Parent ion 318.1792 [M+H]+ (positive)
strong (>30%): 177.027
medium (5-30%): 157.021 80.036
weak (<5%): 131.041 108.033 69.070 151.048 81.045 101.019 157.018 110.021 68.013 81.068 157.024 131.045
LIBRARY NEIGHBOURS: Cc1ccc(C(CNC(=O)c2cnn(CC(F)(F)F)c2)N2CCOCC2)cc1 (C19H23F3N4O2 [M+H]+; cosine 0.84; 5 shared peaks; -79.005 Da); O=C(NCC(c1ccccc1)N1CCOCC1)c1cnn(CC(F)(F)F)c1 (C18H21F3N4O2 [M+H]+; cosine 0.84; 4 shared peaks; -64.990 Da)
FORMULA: C15H22F3N3O
FRAGMENTS: 177.027 C6H4F3N2O+, 157.021 C6H3F2N2O+, 151.048 C5H6F3N2+, 131.041 C5H5F2N2+, 108.033 C5H4N2O+, 80.036 C4H4N2+, 69.070 C5H9+
RDBE: 5
SMILES: CC1(C)CCCC1CCNC(=O)c1cnn(CC(F)(F)F)c1
INSTRUMENT: Bruker timsTOF Pro 2
COLLISION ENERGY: 60 eV
CCS: 179.8
